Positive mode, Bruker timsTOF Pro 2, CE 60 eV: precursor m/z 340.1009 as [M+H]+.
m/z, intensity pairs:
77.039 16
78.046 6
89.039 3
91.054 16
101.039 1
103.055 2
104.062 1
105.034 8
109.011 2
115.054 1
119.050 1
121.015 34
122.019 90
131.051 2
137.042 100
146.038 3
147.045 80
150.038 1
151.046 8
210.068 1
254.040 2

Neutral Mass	339.0929
Formula	C19H17NO3S
Precursor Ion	C19H18NO3S+
Fragments	151.046 C8H9NS+, 147.045 C9H7O2+, 137.042 C8H9S+, 122.019 C7H6S+, 91.054 C7H7+, 78.046 C6H6+, 77.039 C6H5+
Smiles	CSc1ccc(CN(C)C(=O)c2cc(=O)c3ccccc3o2)cc1
